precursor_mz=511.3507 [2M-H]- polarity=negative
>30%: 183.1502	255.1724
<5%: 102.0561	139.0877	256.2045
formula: C13H24N2O3
smiles: CCCN1CCCCC1C(=O)N(C)CCC(=O)O
instrument: Bruker timsTOF Pro 2
collision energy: 40 eV
ccs: 231.1
